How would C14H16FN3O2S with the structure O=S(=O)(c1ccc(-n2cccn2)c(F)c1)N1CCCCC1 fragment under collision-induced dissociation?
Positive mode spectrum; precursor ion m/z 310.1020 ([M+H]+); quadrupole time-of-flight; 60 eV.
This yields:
84.082 17 C5H10N+
94.022 11 C6H3F+
95.030 7 C6H4F+
107.031 10
108.038 31
114.034 10
115.042 36
116.050 5
122.040 9
133.046 9
134.042 15
135.049 31
136.044 8 C4H10NO2S+
141.046 6
142.053 23 C9H6N2+
161.052 27 C9H6FN2+
162.060 100
Collision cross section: 174.0
